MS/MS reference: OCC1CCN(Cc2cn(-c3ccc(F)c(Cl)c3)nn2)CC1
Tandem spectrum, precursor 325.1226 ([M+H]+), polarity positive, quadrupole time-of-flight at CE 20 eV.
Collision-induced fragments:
Big peaks, above 30% of base peak: 128.1077, 297.1172, 325.1234 | Mid-size peaks, 5-30%: 152.1078, 182.0179 | Small peaks, below 5%: 98.0974, 116.1074, 140.1074, 142.1235, 279.1063
